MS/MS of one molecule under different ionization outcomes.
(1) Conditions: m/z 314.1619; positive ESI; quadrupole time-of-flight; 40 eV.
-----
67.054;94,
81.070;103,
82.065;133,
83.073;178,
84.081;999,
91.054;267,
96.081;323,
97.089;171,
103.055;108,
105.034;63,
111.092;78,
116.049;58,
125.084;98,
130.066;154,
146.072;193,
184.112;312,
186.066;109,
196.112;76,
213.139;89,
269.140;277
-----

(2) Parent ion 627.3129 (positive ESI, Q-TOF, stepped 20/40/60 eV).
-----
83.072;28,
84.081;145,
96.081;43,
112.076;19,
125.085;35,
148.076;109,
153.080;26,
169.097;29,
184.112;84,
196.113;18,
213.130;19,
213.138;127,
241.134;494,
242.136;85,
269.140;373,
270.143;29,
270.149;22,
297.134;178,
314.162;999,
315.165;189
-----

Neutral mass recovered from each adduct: 313.1546 from 314.1619 as [M+H]+, 313.1528 from 627.3129 as [2M+H]+.
1. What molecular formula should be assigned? C16H19N5O2
2. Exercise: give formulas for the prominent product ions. from the [2M+H]+ precursor, 314.162 C16H20N5O2+, 297.134 C16H17N4O2+, 269.140 C15H17N4O+, 96.081 C6H10N+, 84.081 C5H10N+
3. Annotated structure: NC(=O)C1(NC(=O)Cn2cc(-c3ccccc3)nn2)CCCC1
